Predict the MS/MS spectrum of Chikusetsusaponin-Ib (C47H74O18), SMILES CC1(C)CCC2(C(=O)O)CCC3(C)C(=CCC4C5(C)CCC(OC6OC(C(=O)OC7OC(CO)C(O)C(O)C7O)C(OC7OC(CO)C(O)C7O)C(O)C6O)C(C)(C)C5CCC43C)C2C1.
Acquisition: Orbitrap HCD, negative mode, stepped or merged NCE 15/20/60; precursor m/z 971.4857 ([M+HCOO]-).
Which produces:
71.013 (100)
59.013 (92)
89.024 (47)
85.029 (21)
569.385 (13)
497.364 (11)
113.024 (10)
925.483 (5)
